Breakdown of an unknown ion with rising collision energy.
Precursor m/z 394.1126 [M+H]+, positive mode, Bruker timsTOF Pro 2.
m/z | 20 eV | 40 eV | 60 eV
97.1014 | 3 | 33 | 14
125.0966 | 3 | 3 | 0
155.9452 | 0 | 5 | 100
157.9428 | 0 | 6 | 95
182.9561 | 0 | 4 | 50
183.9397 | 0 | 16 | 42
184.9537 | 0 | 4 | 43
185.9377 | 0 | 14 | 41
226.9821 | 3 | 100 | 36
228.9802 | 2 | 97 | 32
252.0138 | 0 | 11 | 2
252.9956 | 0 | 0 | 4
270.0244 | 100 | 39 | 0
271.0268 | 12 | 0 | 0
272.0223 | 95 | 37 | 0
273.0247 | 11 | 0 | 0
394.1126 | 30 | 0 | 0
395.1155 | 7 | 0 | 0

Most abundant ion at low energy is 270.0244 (C10H13BrN3O+); at high energy it is 155.9452 (C5H3BrN+).
Key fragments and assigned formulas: 270.0244 C10H13BrN3O+; 252.0138 C10H11BrN3+; 226.9821 C8H8BrN2O+; 183.9397 C6H3BrNO+; 182.9561 C6H4BrN2+; 155.9452 C5H3BrN+; 97.1014 C7H13+. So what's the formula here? C18H24BrN3O2. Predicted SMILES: O=C(CC1CCCCC1)N1CCN(C(=O)c2ccc(Br)cn2)CC1.
